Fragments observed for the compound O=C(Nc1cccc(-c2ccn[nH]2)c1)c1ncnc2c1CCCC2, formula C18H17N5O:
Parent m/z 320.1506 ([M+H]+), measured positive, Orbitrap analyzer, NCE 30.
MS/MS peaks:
strong (>30%): 133.0755 [C8H9N2+] 302.1402 [C18H16N5+]
medium (5-30%): 161.0705 [C9H9N2O+] 179.0813 320.1507 [C18H18N5O+]
weak (<5%): 151.0864 275.1290 285.1139
